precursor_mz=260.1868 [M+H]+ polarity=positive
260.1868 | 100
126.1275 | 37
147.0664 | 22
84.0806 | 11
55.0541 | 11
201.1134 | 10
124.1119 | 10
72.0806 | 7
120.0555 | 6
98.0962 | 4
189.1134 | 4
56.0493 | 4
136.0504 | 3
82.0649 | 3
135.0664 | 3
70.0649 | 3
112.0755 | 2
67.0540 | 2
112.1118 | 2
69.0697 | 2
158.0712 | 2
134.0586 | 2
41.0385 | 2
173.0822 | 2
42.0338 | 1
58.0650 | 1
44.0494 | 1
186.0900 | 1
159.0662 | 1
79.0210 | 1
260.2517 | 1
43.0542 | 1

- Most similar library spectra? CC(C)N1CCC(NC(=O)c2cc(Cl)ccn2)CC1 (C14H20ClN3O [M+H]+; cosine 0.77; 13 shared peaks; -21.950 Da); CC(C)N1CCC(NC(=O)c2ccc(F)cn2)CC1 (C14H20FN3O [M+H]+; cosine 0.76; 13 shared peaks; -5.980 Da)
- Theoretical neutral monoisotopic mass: 259.1797
- Possible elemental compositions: C14H21N5 (-0.7 ppm), C13H25NO4 (+4.5 ppm)
- Anyone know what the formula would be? C14H21N5
- PRECURSOR_FORMULA: C14H22N5+
- Assign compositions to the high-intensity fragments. 201.1134 C11H13N4+, 147.0664 C7H7N4+, 126.1275 C8H16N+, 84.0806 C5H10N+, 55.0541 C4H7+
- Please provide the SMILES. CCCN1CCC(CNc2nccc3[nH]cnc23)C1
- Compound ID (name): N-[(1-propylpyrrolidin-3-yl)methyl]-3H-imidazo[4,5-c]pyridin-4-amine
- Instrument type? Orbitrap ID-X
- Which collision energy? NCE 20/45/60 merged
